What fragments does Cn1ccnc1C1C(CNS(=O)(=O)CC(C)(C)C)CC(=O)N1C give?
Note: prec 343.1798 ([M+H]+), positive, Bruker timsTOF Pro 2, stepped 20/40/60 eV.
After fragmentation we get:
82.0663|31, 83.0615|173, 98.0608|221, 110.0608|234, 121.0769|105, 133.0768|36, 149.0716|109, 177.0904|44,
180.1141|87, 192.1140|30, 312.1386|66, 343.1807|1000
